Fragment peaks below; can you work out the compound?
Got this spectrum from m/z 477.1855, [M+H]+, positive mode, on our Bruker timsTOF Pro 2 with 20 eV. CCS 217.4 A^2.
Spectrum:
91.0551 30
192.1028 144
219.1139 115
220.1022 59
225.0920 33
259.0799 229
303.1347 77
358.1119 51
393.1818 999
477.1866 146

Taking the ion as [M+H]+, the neutral mass is 477.1855 - 1.0073 = 476.1782 Da.
Taking C27H28N2O4S from the 292 candidates at 10 ppm (+2.6 ppm error, RDBE 15).
Working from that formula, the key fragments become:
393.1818 C23H25N2O4+, loss of C4H4S
358.1119 C19H20NO4S+, loss of C8H9N
303.1347 C16H19N2O4+, loss of C11H10S
259.0799 C15H15O2S+, loss of C12H14N2O2
219.1139 C12H15N2O2+, loss of C15H14O2S
192.1028 C11H14NO2+, loss of C16H15NO2S
91.0551 C7H7+, loss of C20H22N2O4S; benzyl/tropylium
Structural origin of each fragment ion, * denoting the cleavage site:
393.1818 *C1c2cc(OC)c(OC)cc2CCN1C(=O)C1CC(=O)N(Cc2ccccc2)C1
358.1119 *C(=O)CC(*)C(=O)N1CCc2cc(OC)c(OC)cc2C1c1cccs1
303.1347 *C1c2cc(OC)c(OC)cc2CCN1C(=O)C1CC(=O)N(*)C1
259.0799 *CCc1cc(OC)c(OC)cc1C(*)c1cccs1
The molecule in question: 1-benzyl-4-[6,7-dimethoxy-1-(thiophen-2-yl)-1,2,3,4-tetrahydroisoquinoline-2-carbonyl]pyrrolidin-2-one (C27H28N2O4S), SMILES COc1cc2c(cc1OC)C(c1cccs1)N(C(=O)C1CC(=O)N(Cc3ccccc3)C1)CC2.
Stereochemistry: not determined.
